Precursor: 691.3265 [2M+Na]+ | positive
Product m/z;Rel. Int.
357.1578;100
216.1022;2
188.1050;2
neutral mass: 334.1681
formula: C21H22N2O2
fragments: 357.1578 C21H22N2NaO2+
rdbe: 12
smiles: O=C(C1CCCN1C(=O)Cc1ccccc1)N1CCc2ccccc21
instrument: Bruker timsTOF Pro 2
collision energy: 40 eV
ccs: 245.1
